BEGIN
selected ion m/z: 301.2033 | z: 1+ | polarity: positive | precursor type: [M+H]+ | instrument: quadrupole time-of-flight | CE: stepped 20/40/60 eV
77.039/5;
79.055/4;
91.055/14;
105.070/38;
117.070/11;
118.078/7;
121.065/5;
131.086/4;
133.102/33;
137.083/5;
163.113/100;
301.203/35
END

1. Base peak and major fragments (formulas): 163.113 C11H15O+, 133.102 C10H13+, 105.070 C8H9+
2. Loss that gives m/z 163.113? C6H10N4
3. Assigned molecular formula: C17H24N4O
4. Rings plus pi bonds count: 8
5. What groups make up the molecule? methoxy; tertiary amine; benzene ring; pyrrolidine
6. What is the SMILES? COc1ccc(C(C)C)cc1CN1CCCC1c1ncn[nH]1
7. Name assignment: 5-[(2S)-1-{[2-methoxy-5-(propan-2-yl)phenyl]methyl}pyrrolidin-2-yl]-1H-1,2,4-triazole
